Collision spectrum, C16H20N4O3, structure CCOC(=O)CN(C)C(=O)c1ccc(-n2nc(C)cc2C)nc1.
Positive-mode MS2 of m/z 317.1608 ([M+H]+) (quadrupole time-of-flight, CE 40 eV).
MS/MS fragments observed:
72.0447 <37> (C3H6NO+), 95.0607 <224> (C5H7N2+), 97.0763 <54> (C5H9N2+), 131.0608 <42> (C8H7N2+), 149.0713 <104> (C8H9N2O+), 161.0714 <49> (C9H9N2O+), 172.0867 <56> (C10H10N3+), 173.0952 <171>, 200.0823 <1000> (C11H10N3O+), 202.0979 <194> (C11H12N3O+), 218.0925 <208>, 231.1242 <52> (C12H15N4O+), 243.1245 <51> (C13H15N4O+), 245.1404 <206> (C13H17N4O+), 289.1297 <150> (C14H17N4O3+), 317.1610 <54> (C16H21N4O3+)
